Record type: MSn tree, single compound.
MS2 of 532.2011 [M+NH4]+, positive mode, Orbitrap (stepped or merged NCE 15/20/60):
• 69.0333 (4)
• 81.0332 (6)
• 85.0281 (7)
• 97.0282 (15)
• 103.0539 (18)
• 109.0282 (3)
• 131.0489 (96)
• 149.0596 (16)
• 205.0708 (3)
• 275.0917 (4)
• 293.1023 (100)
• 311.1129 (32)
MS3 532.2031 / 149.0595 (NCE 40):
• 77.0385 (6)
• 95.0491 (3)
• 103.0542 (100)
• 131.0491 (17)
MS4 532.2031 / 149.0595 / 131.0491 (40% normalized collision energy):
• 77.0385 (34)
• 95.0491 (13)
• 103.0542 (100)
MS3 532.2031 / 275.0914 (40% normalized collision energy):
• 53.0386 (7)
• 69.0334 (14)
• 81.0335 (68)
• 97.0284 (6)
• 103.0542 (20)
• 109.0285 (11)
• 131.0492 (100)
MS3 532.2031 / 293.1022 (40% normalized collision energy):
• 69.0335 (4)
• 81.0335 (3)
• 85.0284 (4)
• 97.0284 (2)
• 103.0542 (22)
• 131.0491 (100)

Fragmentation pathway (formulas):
C23H34NO13+, minus C14H25NO11 gives C9H9O2+, minus H2O gives C9H7O+
C23H34NO13+, minus C8H19NO8 gives C15H15O5+
C23H34NO13+, minus C8H17NO7 gives C15H17O6+
- what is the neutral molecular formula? C23H30O13
- What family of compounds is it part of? Cinnamic acids and derivatives / Cinnamic acid esters
- In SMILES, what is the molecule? CC(=O)OC1C(CO)OC(CO)(OC2OC(COC(=O)C=Cc3ccccc3)C(O)C(O)C2O)C1O
